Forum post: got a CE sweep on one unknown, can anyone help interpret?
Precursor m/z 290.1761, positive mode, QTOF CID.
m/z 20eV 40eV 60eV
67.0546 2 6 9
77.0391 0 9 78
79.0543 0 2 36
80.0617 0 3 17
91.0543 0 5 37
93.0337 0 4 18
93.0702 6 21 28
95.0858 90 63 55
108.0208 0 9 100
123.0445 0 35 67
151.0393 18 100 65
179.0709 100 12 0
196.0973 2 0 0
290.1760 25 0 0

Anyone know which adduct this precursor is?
[M+H]+
Fragment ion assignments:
179.0709 C10H11O3+; 151.0393 C8H7O3+; 123.0445 C7H7O2+; 95.0858 C7H11+; 93.0702 C7H9+; 93.0337 C6H5O+; 91.0543 C7H7+; 80.0617 C6H8+
Assigned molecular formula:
C17H23NO3
Can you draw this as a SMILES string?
CCOc1ccc(C(=O)NC(C2CC2)C2CC2)cc1OC
